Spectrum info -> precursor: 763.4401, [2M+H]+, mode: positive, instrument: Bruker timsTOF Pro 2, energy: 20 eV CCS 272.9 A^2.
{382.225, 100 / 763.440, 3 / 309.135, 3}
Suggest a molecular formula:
C21H27N5O2
Library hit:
5-({[3-(1,5-dimethyl-1H-pyrazol-4-yl)-1,2-oxazol-5-yl]methyl}amino)-N,2-dimethyl-N-(propan-2-yl)benzamide
Compound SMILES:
Cc1ccc(NCc2cc(-c3cnn(C)c3C)no2)cc1C(=O)N(C)C(C)C
